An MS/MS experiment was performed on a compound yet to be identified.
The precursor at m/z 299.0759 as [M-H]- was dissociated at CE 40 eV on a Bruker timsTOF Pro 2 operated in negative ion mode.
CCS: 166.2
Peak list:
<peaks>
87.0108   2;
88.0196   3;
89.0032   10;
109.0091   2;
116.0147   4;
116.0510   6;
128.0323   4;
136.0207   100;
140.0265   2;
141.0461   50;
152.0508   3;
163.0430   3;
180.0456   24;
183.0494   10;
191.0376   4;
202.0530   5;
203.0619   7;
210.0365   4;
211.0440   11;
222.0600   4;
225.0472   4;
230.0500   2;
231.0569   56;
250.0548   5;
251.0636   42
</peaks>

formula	C15H10F2N4O
groups	amide, benzene ring, aryl fluoride
name	N-(2,4-difluorophenyl)-3-(1H-1,2,3-triazol-1-yl)benzamide
smiles	O=C(Nc1ccc(F)cc1F)c1cccc(-n2ccnn2)c1
